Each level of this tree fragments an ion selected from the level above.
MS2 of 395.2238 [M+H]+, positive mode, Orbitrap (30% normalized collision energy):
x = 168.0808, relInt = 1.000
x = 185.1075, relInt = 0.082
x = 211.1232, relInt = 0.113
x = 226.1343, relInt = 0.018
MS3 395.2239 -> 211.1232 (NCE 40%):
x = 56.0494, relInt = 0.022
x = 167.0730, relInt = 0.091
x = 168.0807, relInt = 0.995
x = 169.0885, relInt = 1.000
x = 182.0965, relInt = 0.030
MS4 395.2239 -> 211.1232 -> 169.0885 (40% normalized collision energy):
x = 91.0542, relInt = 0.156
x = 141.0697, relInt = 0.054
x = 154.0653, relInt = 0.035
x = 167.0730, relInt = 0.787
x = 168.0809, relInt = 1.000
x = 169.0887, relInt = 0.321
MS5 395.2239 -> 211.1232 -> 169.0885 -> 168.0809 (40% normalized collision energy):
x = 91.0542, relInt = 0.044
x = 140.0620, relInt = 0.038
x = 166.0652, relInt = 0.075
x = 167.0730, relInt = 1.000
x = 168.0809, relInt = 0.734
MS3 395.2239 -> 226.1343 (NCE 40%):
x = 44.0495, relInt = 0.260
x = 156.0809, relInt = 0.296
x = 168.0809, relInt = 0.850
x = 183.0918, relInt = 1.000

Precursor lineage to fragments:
C26H27N4+ -(C12H12N2)-> C14H15N2+ -(C2H4N)-> C12H11N+ -(H)-> C12H10N+
C26H27N4+ -(C12H11N)-> C14H16N3+
Candidate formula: C26H26N4. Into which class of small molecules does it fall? Organoheterocyclic compounds > Pyridines and derivatives > Phenylpyridines. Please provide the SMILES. n1ccccc1-c1ccc(CNCCNCc2ccc(-c3ccccn3)cc2)cc1.
